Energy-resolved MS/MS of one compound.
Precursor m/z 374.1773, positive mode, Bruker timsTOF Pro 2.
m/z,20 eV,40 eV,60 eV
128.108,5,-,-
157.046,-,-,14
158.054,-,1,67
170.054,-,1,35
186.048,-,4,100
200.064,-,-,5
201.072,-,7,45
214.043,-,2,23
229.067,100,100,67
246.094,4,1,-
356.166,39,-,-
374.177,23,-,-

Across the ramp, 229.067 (C14H10FO2+) is the base peak at the low end and 186.048 (C12H7FO+) at the high end.
Question: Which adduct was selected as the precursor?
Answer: [M+H]+
Question: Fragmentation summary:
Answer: 356.166 C21H23FNO3+; 229.067 C14H10FO2+; 214.043 C13H7FO2+; 201.072 C13H10FO+; 186.048 C12H7FO+; 170.054 C12H7F+; 158.054 C11H7F+; 157.046 C11H6F+
Question: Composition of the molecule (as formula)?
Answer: C21H24FNO4
Question: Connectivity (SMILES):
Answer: COc1ccc(-c2ccc(C(=O)NCC(O)C3CCOCC3)c(F)c2)cc1
